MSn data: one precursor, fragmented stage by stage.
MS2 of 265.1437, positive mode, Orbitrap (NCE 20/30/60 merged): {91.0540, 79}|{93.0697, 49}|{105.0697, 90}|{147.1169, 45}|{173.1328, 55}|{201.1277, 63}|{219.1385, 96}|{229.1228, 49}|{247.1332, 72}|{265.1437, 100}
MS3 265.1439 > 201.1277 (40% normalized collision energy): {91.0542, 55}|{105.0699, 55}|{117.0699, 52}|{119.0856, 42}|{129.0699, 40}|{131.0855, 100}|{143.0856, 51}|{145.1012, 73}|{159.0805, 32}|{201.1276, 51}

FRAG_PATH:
C15H21O4+ -(CH4O3)-> C14H17O+
- Adduct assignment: [M+H]+
- Molecular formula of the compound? C15H20O4
- Predicted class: Lipids and lipid-like molecules > Prenol lipids > Terpene lactones
- Any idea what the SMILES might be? C=C1C(=O)OCC1CC=C(C)CC1CC(C)C(=O)O1
- Identity: (4R)-3-methylidene-4-[(E)-3-methyl-4-(4-methyl-5-oxooxolan-2-yl)but-2-enyl]oxolan-2-one
- Natural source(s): Anthemis pseudocotula, Anthemis indurata and others
